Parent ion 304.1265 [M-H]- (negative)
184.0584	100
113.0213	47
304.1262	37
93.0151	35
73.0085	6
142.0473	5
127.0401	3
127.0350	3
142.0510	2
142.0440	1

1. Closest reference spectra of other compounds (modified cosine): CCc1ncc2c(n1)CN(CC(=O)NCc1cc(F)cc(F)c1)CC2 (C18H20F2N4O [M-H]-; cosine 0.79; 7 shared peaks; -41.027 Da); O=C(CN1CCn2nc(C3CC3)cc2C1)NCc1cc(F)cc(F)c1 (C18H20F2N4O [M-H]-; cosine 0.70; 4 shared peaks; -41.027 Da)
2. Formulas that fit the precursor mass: C16H17F2N3O (-0.6 ppm), C8H19ClF3N7 (-1.6 ppm), C10H22ClF2N3O3 (+6.6 ppm), C9H22F2N3O4P (+7.1 ppm), C8H18F3N5O4 (+8.8 ppm); 27 CHNOPSFCl formulas within 10 ppm
3. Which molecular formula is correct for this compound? C16H17F2N3O
4. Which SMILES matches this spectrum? CC(NCC(=O)NCc1cc(F)cc(F)c1)c1ccncc1
5. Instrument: Bruker timsTOF Pro 2
6. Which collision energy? 20/40/60 eV combined
7. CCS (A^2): 173.8
